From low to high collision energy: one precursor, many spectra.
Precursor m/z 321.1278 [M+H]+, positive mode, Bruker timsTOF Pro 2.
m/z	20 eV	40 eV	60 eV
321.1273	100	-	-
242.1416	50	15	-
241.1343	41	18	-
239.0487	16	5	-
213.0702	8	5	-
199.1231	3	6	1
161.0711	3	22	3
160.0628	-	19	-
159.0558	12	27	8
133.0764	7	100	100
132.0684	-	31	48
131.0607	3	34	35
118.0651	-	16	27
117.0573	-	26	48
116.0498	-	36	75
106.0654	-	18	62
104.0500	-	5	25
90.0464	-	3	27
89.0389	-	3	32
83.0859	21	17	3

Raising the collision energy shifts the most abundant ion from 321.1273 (C16H21N2O3S+) to 133.0764 (C8H9N2+).
What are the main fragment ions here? 242.1416 C15H18N2O+, 241.1343 C15H17N2O+, 239.0487 C10H11N2O3S+, 161.0711 C9H9N2O+, 160.0628 C9H8N2O+, 159.0558 C9H7N2O+, 133.0764 C8H9N2+, 132.0684 C8H8N2+. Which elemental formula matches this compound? C16H20N2O3S. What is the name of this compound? 2-(cyclopent-2-en-1-yl)-N-(1-methanesulfonyl-2,3-dihydro-1H-indol-4-yl)acetamide. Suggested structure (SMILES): CS(=O)(=O)N1CCc2c(NC(=O)CC3C=CCC3)cccc21.
